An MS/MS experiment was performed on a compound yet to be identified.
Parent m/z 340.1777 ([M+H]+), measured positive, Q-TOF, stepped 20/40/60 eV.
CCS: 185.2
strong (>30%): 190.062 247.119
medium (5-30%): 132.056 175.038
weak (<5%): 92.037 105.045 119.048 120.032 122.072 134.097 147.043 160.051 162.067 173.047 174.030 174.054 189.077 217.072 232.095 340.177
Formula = C18H21N5O2
Groups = amide; methoxy; aniline nitrogen; benzene ring; pyridine; pyrazole
Smiles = COc1c(C(=O)NC(C)CNc2ccccc2)cnc2c1cnn2C
